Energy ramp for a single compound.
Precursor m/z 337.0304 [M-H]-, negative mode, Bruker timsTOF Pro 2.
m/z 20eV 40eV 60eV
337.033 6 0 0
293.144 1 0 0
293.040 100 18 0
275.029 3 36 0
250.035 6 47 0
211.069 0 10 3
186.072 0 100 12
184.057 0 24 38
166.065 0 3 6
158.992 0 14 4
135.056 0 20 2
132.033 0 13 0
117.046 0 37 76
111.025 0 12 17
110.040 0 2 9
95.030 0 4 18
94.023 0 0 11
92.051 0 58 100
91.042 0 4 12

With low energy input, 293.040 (C13H10FN2O3S-) is the prominent product ion; with high energy input, 92.051 (C6H6N-) is.
Formula: C14H11FN2O5S
Name: 4-[(2-carbamoylphenyl)sulfamoyl]-2-fluorobenzoic acid
Smiles: OC(=O)c1ccc(S(=O)(=O)Nc2ccccc2C(N)=O)cc1F
